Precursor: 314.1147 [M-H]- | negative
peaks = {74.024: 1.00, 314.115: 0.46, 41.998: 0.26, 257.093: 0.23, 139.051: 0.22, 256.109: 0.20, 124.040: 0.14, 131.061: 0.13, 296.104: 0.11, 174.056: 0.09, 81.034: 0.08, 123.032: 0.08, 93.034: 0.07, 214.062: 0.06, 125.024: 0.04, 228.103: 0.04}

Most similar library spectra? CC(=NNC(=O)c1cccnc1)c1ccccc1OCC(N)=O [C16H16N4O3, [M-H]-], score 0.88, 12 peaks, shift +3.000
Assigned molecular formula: C16H17N3O4
Which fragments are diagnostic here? 41.998 = cyanate
IHD? 10
Identify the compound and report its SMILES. CC(=NNC(=O)c1ccoc1C)c1ccccc1OCC(N)=O
Instrument: Orbitrap ID-X
CE: stepped or merged NCE 20/30/60
